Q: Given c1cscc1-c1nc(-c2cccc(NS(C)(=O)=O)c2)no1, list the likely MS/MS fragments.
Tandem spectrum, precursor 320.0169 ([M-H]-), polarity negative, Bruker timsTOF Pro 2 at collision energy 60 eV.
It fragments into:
- 74.0042(9%)
- 76.9723(3%)
- 82.9968(14%) <C4H3S->
- 91.0304(11%)
- 104.0370(5%)
- 107.9912(52%) <C5H2NS->
- 130.0415(3%) <C7H4N3->
- 131.0488(8%)
- 132.0564(15%) <C7H6N3->
- 144.0547(4%)
- 150.9965(100%) <C6H3N2OS->
Ion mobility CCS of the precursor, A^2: 178.3
